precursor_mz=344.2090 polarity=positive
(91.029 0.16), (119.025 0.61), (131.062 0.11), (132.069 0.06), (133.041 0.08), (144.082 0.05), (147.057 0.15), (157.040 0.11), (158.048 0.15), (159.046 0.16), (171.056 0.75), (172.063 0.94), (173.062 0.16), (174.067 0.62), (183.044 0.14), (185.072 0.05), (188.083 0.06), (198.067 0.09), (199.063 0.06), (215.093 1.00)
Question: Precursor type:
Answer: [M+H]+
Question: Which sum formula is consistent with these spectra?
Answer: C18H25N5O2
Question: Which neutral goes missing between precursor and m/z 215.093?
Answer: C7H15NO
Question: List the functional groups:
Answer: alcohol; urea; pyridine; pyrrolidine; pyrazole
Question: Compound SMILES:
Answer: CCC1(CO)CCCN1C(=O)Nc1ccc(-n2nc(C)cc2C)nc1
Question: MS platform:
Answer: Bruker timsTOF Pro 2
Question: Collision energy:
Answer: 60 eV
Question: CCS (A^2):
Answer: 188.5
